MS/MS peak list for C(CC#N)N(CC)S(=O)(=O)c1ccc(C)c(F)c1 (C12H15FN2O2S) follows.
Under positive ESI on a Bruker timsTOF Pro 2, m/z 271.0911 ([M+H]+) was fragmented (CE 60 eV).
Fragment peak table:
m/z = 83.0305 rel_int = 100, m/z = 89.0399 rel_int = 12, m/z = 109.0459 rel_int = 72
